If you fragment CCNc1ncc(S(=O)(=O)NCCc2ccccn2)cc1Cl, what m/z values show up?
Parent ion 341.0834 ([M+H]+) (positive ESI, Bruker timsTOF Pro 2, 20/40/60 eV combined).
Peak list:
[78.034, 7]
[106.066, 100]
[236.026, 5]
[341.084, 22]
